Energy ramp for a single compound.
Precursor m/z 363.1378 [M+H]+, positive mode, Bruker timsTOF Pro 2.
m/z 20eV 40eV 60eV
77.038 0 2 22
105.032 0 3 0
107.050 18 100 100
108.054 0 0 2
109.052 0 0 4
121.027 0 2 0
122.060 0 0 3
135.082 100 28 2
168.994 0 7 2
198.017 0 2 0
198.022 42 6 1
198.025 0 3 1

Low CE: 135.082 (C9H11O+) most intense. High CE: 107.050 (C7H7O+) most intense.
Note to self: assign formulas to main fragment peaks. 198.022 C8H8NO3S+; 135.082 C9H11O+; 107.050 C7H7O+; 77.038 C6H5+
Which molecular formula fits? C18H22N2O4S
Structure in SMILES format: CCOc1ccc(CN(C)C(=O)c2cccc(S(=O)(=O)NC)c2)cc1
